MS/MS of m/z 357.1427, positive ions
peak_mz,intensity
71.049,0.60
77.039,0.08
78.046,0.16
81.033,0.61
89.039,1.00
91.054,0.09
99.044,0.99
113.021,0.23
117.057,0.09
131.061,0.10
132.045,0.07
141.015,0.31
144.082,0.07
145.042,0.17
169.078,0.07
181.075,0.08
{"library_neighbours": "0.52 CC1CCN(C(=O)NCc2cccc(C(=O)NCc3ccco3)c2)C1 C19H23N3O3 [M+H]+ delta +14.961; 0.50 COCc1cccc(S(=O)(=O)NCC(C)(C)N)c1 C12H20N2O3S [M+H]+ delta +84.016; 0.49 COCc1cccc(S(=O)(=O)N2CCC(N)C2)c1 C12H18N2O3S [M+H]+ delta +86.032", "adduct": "[M+H]+", "candidate_formulas": "C17H19F3N2O3 (+1.8 ppm), C15H16N8O3 (+2.5 ppm), C15H24N4O2S2 (+3.8 ppm), C10H22FN6O5P (-5.4 ppm); 80 CHNOPSFCl formulas within 10 ppm", "formula": "C17H19F3N2O3", "fragments": "181.075 C12H9N2+, 131.061 C8H7N2+, 113.021 C3H4F3O+, 91.054 C7H7+, 89.039 C7H5+, 81.033 C5H5O+, 78.046 C6H6+, 71.049 C4H7O+", "groups": "benzene ring; trifluoromethyl", "smiles": "CCOC1CC(c2nc(-c3ccc(COCC(F)(F)F)cc3)no2)C1", "instrument": "Bruker timsTOF Pro 2", "collision_energy": "60 eV", "ccs": "183.1"}
